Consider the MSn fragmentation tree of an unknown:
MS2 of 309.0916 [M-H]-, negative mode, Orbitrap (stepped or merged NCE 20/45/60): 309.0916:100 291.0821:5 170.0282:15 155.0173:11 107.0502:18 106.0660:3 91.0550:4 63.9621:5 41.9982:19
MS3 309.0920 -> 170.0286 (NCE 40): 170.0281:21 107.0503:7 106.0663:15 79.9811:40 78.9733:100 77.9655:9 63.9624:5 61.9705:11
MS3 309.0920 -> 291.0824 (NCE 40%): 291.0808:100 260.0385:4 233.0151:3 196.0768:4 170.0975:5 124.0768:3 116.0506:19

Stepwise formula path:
C14H17N2O4S- -(C7H9NO2)-> C7H8NO2S-
C14H17N2O4S- -(H2O)-> C14H15N2O3S-
FORMULA	C14H18N2O4S
SMILES	Cc1ccccc1S(=O)(=O)NC(=O)C1CCN(C)C(=O)C1
